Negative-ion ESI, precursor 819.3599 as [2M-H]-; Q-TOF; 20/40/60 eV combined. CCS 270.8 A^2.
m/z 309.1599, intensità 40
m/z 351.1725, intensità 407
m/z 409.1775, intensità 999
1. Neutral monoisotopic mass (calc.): 410.1842
2. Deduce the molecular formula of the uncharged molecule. C23H26N2O5
3. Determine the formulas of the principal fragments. 409.1775 C23H25N2O5-, 351.1725 C21H23N2O3-, 309.1599 C19H21N2O2-
4. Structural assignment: c1cccc2c1C(CC(=O)NCCc1ccc(OCC(=O)O)cc1)N(C(C)=O)CC2
